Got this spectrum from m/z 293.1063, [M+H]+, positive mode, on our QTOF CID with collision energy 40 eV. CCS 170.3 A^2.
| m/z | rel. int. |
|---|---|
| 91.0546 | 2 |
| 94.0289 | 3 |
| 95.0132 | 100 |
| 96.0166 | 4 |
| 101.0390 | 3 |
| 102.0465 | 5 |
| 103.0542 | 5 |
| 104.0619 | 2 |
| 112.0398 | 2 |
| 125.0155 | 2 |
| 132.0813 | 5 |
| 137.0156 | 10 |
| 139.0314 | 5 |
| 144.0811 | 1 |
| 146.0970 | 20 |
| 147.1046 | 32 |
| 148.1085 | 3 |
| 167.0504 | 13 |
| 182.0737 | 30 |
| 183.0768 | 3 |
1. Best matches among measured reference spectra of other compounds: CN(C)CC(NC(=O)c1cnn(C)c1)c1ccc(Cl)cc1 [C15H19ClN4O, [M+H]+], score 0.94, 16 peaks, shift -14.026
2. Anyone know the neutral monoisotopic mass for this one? 292.0979
3. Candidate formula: C15H17ClN2O2
4. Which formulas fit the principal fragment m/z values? 182.0737 C10H13ClN+, 147.1046 C10H13N+, 146.0970 C10H12N+, 139.0314 C8H8Cl+, 137.0156 C8H6Cl+, 132.0813 C9H10N+, 102.0465 C8H6+, 95.0132 C5H3O2+
5. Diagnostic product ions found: 91.0546 = benzyl/tropylium
6. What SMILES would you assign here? CN(C)CC(NC(=O)c1ccoc1)c1ccc(Cl)cc1
